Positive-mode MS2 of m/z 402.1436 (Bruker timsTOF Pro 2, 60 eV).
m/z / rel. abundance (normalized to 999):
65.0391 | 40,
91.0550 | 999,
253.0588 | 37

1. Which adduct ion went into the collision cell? [M+H]+
2. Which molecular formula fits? C21H18F3N3O2
3. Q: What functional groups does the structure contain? amide, benzene ring, trifluoromethyl
4. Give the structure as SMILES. Cc1cc(=O)c(C(=O)N(C)Cc2ccccc2)nn1-c1ccccc1C(F)(F)F
